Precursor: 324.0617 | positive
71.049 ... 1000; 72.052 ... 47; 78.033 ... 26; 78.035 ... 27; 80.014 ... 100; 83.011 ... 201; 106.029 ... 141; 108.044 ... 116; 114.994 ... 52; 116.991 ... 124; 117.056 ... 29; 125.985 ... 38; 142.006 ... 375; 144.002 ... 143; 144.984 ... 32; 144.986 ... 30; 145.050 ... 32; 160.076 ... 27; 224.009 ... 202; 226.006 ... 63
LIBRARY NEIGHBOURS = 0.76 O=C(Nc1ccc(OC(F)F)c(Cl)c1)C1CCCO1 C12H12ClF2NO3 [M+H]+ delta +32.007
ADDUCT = [M+H]+
NEUTRAL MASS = 323.0536
FORMULA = C13H13ClF3NO3
FRAGMENTS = 224.009 C8H6ClF3NO+; 142.006 C6H5ClNO+; 71.049 C4H7O+
SMILES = O=C(Nc1ccc(OCC(F)(F)F)c(Cl)c1)C1CCCO1
NAME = N-[3-chloro-4-(2,2,2-trifluoroethoxy)phenyl]oxolane-2-carboxamide
INSTRUMENT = Bruker timsTOF Pro 2
COLLISION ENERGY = 60 eV
CCS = 171.8
